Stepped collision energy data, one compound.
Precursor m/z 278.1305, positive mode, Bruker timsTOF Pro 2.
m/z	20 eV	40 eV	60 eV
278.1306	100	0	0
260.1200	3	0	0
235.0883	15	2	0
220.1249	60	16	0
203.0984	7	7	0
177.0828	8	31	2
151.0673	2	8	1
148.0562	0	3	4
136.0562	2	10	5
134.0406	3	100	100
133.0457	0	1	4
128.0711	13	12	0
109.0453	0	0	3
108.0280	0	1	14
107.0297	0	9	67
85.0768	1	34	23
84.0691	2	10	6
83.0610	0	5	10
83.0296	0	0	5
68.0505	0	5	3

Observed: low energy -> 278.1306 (C14H17FN3O2+) base peak; high energy -> 134.0406 (C8H5FN+) base peak.
- Identify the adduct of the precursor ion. [M+H]+
- Based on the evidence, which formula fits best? C14H16FN3O2
- What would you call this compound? 4-fluoro-2-{[4-(2-hydroxyacetyl)piperazin-1-yl]methyl}benzonitrile
- Canonical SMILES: N#Cc1ccc(F)cc1CN1CCN(C(=O)CO)CC1
